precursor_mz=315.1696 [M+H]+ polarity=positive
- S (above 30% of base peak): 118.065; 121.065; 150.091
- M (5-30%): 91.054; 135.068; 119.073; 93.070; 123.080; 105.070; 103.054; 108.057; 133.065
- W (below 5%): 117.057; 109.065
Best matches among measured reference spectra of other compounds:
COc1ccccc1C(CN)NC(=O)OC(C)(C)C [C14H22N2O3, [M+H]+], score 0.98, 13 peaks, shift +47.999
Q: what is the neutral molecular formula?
C18H22N2O3
Peak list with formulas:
150.091 C9H12NO+; 121.065 C8H9O+; 118.065 C8H8N+
Substructure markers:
91.054 = benzyl/tropylium
Q: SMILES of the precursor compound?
COc1ccccc1C(CNC(=O)Nc1cccc(C)c1)OC
Which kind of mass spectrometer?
Orbitrap ID-X
CE:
NCE 60
